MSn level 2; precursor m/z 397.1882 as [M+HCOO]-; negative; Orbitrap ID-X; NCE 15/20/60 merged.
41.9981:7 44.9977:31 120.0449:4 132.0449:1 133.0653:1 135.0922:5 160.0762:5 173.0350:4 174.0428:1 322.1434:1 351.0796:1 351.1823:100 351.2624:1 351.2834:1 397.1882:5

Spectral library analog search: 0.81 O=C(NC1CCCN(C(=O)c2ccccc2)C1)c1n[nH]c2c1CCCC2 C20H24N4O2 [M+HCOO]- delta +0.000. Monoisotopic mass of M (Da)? 352.1899. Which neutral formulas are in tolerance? C20H24N4O2 (+0.2 ppm), C16H29FO7 (+0.8 ppm), C13H24N10S (-1.7 ppm); 22 CHNOPSFCl formulas within 5 ppm. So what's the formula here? C20H24N4O2. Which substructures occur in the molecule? amide; benzene ring; pyrazole. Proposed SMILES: Cn1nc2c(c1CNC(=O)c1cccc(C(=O)NC3CC3)c1)CCCC2.
